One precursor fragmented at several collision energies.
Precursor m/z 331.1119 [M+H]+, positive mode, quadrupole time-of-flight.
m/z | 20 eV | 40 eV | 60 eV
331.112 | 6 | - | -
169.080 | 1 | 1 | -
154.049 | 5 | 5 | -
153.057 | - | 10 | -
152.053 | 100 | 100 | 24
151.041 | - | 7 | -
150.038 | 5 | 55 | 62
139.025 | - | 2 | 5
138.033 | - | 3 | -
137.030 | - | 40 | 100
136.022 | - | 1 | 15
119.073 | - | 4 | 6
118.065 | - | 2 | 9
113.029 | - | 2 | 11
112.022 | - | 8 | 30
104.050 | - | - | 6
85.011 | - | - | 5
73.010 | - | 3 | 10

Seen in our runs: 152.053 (C8H10NS+) tops the low-energy scan, 137.030 (C7H7NS+) tops the high-energy scan.
MS2 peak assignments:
152.053 C8H10NS+; 150.038 C8H8NS+; 137.030 C7H7NS+; 136.022 C7H6NS+; 113.029 C5H7NS+; 112.022 C5H6NS+
MolecularFormula:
C17H18N2O3S
Name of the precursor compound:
4-({[cyclopropyl(5-methyl-1,3-thiazol-2-yl)methyl]carbamoyl}methyl)benzoic acid
Please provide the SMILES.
C1CC1C(NC(=O)Cc1ccc(C(=O)O)cc1)c1ncc(C)s1
